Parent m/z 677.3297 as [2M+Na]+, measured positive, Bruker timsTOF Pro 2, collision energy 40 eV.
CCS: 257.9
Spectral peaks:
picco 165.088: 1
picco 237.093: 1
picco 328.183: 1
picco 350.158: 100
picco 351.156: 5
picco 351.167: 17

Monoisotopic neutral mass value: 327.1695
Deduce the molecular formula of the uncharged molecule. C17H21N5O2
Q: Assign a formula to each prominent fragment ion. 350.158 C17H21N5NaO2+
